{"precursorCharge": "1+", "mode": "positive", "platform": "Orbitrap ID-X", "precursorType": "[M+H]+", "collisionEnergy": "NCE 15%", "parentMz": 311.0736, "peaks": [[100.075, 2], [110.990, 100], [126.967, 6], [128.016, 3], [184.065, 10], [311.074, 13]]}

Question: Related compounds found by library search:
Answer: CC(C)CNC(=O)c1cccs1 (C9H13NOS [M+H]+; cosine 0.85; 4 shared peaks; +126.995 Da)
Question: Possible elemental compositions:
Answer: C16H8F2N4O (-0.9 ppm), C13H21Cl2O2P (+2.3 ppm), C11H14N6OS2 (-2.3 ppm), C12H17Cl2FN2O2 (+3.9 ppm); 38 CHNOPSFCl formulas within 5 ppm
Question: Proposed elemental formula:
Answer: C11H14N6OS2
Question: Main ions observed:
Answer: 184.065 C6H10N5S+; 128.016 C5H6NOS+; 110.990 C5H3OS+
Question: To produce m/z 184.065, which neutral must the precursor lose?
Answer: C5H5NOS
Question: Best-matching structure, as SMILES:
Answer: CCCCn1nnc(NC(=S)NC(=O)c2cccs2)n1
